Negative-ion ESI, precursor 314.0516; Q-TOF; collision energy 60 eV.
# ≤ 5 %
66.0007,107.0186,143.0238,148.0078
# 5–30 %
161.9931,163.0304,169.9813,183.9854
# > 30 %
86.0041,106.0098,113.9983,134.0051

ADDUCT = [M-H]-
NEUTRAL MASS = 315.0586
FRAGMENTS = 161.9931 C6H3ClF2N-, 134.0051 C7HFNO-, 106.0098 C6HFN-
FORMULA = C13H12ClF2N3O2
RDBE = 8
SMILES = CC(CC#N)N(C)C(=O)C(=O)Nc1c(F)cc(Cl)cc1F
